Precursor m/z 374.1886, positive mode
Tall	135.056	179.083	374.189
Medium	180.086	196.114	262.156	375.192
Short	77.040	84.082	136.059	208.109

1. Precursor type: [M+H]+
2. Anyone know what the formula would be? C20H24FN3O3
3. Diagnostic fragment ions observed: 84.082 = tetrahydropyridinium (piperidine type)
4. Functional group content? amide, benzene ring, piperidine, pyrazole, aryl fluoride
5. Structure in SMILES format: CC1Cc2c(C(=O)N3CCC(Oc4cccc(F)c4)CC3)n[nH]c2C(C)O1
6. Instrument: Bruker timsTOF Pro 2
7. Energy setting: 20/40/60 eV combined
8. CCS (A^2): 195.1
